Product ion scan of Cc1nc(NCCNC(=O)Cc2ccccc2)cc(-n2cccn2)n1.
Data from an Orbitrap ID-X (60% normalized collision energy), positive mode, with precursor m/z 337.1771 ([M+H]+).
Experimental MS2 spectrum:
**BIG PEAKS [>30%]** 91.0542 202.1087 176.0931 162.0913
**MID-SIZE PEAKS [5-30%]** 44.0495 67.0290 69.0446 93.0447
**SMALL PEAKS [<5%]** 118.0651 108.0556 110.0712 161.0822
